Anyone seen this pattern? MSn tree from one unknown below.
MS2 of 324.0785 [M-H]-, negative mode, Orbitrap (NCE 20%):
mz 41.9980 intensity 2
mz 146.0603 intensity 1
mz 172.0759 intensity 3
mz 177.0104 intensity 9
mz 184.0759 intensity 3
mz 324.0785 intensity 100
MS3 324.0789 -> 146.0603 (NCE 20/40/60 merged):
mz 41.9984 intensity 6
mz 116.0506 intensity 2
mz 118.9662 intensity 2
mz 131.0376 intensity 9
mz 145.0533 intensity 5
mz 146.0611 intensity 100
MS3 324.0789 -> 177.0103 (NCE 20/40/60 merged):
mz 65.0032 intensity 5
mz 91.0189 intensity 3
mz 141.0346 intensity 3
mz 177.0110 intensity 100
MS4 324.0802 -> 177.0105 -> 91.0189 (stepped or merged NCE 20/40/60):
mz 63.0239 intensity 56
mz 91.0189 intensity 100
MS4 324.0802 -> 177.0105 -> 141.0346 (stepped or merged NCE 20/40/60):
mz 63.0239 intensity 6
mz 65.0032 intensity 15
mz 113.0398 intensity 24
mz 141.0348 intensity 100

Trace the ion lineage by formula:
C19H15ClNO2- -(C10H7ClO)-> C9H8NO-
C19H15ClNO2- -(C9H9NO)-> C10H6ClO- -(C4H3Cl)-> C6H3O-
C19H15ClNO2- -(C9H9NO)-> C10H6ClO- -(ClH)-> C10H5O-
Q: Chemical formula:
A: C19H16ClNO2
Q: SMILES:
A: Cc1cccc(C)c1NC(=O)C1=Cc2cc(Cl)ccc2OC=C1
